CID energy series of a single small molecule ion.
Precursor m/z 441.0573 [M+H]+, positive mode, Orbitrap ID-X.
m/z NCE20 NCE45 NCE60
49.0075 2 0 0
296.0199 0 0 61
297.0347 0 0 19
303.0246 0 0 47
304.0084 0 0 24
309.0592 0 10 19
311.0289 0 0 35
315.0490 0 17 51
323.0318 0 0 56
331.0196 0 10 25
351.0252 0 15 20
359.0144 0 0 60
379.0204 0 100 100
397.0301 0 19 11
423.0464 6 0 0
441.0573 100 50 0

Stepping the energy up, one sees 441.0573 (C18H13ClF3N4O4+) lose its lead to 379.0204 (C16H7ClF3N4O2+).
- Exercise: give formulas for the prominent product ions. 397.0301 C16H9ClF3N4O3+; 379.0204 C16H7ClF3N4O2+; 359.0144 C16H6ClF2N4O2+; 351.0252 C15H7ClF3N4O+; 331.0196 C15H6ClF2N4O+; 315.0490 C15H6F3N4O+; 304.0084 C14H5ClF2N3O+; 296.0199 C13H6ClF3N3+
- Write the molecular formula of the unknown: C18H12ClF3N4O4
- What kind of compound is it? Organoheterocyclic compounds > Quinolines and derivatives > Quinoline carboxylic acids
- Predicted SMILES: O=C(O)c1cn(-c2nc(N)c(F)cc2F)c2c(Cl)c(N3CC(O)C3)c(F)cc2c1=O
- What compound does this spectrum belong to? Delafloxacin
